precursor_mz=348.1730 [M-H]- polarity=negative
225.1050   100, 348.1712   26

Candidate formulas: C18H24FN3O3 (+0.3 ppm), C16H26F3N3S (+0.9 ppm), C18H27ClF3N (+5.3 ppm); 37 CHNOPSFCl formulas within 10 ppm. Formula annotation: C18H24FN3O3. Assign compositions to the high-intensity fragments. 225.1050 C11H14FN2O2-. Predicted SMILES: Cc1noc(C)c1C(C)NC(=O)NCc1ccc(OC(C)C)c(F)c1. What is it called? 3-[1-(3,5-dimethyl-1,2-oxazol-4-yl)ethyl]-1-{[3-fluoro-4-(propan-2-yloxy)phenyl]methyl}urea. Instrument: Bruker timsTOF Pro 2. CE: 20 eV. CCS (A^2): 187.5.
